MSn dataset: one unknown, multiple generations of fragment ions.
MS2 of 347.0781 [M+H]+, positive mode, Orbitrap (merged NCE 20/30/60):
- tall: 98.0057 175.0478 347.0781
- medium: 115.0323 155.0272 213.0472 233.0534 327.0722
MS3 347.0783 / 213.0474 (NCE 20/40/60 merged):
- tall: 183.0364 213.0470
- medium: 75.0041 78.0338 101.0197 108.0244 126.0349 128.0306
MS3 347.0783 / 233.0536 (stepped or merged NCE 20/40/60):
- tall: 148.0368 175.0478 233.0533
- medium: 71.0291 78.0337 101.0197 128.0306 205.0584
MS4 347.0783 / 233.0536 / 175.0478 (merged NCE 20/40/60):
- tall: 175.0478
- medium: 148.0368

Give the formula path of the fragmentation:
C13H14F3N4O2S+, minus C4H7FN2S gives C9H7F2N2O2+
C13H14F3N4O2S+, minus C4H6N2S gives C9H8F3N2O2+, minus C2H2O2 gives C7H6F3N2+
1. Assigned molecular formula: C13H13F3N4O2S
2. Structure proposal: O=C(Cn1nc(C(F)(F)F)c2c1CCOC2)NCc1nccs1
3. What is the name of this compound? N-[(1,3-thiazol-2-yl)methyl]-2-[3-(trifluoromethyl)-1H,4H,6H,7H-pyrano[4,3-c]pyrazol-1-yl]acetamide
